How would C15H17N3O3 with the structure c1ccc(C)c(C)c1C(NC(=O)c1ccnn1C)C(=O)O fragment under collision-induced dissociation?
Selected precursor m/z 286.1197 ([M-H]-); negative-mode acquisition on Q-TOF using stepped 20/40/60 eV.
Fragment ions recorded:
> 81.0450 26 C4H5N2-
> 132.0814 16 C9H10N-
> 242.1232 22
> 242.1312 100 C14H16N3O-
Ion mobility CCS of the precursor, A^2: 260.2
